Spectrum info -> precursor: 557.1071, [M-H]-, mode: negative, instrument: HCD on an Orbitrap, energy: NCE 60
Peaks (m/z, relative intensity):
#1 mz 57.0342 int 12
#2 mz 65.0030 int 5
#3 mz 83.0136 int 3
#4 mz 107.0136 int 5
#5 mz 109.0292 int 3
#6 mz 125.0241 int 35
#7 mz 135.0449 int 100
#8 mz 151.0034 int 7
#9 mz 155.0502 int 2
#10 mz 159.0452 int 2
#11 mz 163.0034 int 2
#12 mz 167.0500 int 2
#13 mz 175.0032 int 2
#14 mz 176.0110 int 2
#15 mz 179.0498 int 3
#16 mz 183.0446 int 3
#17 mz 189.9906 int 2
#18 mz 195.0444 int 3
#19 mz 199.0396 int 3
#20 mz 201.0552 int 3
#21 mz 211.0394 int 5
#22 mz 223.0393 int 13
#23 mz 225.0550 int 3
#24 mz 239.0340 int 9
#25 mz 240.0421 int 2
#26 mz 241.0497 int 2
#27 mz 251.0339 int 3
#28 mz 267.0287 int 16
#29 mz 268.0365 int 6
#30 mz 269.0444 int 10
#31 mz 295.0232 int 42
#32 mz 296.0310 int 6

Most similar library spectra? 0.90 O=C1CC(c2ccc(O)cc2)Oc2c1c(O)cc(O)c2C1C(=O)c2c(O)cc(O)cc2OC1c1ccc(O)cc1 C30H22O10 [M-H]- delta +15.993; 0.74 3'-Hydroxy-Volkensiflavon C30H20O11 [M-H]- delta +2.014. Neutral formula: C30H22O11. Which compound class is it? Phenylpropanoids and polyketides > Flavonoids > Biflavonoids and polyflavonoids. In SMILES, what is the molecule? O=C1CC(c2ccc(O)cc2)Oc2c1c(O)cc(O)c2C1C(=O)c2c(O)cc(O)cc2OC1c1ccc(O)c(O)c1.
